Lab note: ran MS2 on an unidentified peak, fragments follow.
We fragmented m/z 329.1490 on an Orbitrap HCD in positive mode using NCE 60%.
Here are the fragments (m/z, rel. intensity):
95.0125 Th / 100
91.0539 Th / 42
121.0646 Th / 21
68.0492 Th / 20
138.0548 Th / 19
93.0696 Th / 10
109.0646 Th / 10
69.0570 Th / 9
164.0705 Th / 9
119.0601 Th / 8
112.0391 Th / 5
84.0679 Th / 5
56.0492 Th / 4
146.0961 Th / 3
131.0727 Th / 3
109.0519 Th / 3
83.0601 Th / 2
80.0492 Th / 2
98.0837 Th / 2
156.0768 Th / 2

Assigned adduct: [M+H]+. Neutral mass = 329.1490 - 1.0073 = 328.1417 Da.
Neutral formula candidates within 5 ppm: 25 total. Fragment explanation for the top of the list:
C13H21ClN6O2 +0.8 ppm, 100%
C12H21N6O3P +1.4 ppm, 100%
C18H20N2O4 -1.8 ppm, 99%
Parsimony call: C18H20N2O4 (-1.8 ppm, RDBE 10) beats C13H21ClN6O2, which covers the fragments equally but needs more heteroatom kinds.
Fragment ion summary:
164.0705 C9H10NO2+, loss of C9H11NO2
138.0548 C7H8NO2+, loss of C11H13NO2
121.0646 C8H9O+, loss of C10H12N2O3
109.0646 C7H9O+, loss of C11H12N2O3
95.0125 C5H3O2+, loss of C13H18N2O2
93.0696 C7H9+, loss of C11H12N2O4
91.0539 C7H7+, loss of C11H14N2O4
69.0570 C4H7N+, loss of C14H14NO4
68.0492 C4H6N+, loss of C14H15NO4
Fragment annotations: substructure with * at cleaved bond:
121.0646 *COc1ccccc1C
109.0646 *Oc1ccccc1C
95.0125 *C(=O)c1ccco1
93.0696 *c1ccccc1C
The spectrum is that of 1-[4-(furan-2-carbonyl)piperazin-1-yl]-2-(2-methylphenoxy)ethanone, C18H20N2O4, SMILES N1(C(=O)c2ccco2)CCN(C(=O)COc2ccccc2C)CC1.
